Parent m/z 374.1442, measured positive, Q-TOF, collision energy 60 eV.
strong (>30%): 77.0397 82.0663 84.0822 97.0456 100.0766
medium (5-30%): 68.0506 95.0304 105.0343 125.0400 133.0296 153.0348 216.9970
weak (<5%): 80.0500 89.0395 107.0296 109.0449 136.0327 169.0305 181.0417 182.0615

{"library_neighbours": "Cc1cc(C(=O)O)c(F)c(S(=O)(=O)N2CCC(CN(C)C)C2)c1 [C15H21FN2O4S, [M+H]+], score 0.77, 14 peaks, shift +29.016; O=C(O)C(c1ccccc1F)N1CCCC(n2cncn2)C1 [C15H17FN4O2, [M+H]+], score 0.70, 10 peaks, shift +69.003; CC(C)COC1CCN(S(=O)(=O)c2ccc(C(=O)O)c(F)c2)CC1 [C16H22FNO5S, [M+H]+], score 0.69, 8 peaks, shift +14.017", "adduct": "[M+H]+", "formula": "C17H24FNO5S", "fragments": "153.0348 C8H6FO2+; 125.0400 C7H6FO+; 100.0766 C5H10NO+; 97.0456 C6H6F+; 95.0304 C6H4F+; 84.0822 C5H10N+; 82.0663 C5H8N+; 68.0506 C4H6N+", "groups": "carboxylic acid, sulfonamide, benzene ring, piperidine, aryl fluoride", "smiles": "Cc1cc(C(=O)O)c(F)c(S(=O)(=O)N2CCC(OCC(C)C)CC2)c1"}
